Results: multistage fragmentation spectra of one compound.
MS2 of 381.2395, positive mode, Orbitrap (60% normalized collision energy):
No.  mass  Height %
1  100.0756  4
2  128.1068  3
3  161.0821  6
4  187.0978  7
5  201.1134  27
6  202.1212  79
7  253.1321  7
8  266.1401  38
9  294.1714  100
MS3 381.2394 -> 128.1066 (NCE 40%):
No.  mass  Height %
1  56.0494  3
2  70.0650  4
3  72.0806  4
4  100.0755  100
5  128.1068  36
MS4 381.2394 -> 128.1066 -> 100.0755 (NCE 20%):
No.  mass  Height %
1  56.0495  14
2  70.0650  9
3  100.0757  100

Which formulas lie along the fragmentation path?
C21H29N6O+ -(C14H15N5)-> C7H14NO+ -(C2H4)-> C5H10NO+
What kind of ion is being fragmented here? [M+H]+. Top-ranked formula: C21H28N6O. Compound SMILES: Cc1c(C)n(Cc2ccncc2)c2ncnc(NCCCN3CCOCC3)c12.
